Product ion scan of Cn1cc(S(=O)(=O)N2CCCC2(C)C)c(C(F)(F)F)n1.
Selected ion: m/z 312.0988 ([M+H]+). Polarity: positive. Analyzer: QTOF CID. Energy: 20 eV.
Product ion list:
83.086   1000
212.995   289
222.014   85
242.021   682
312.100   292
CCS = 156.3
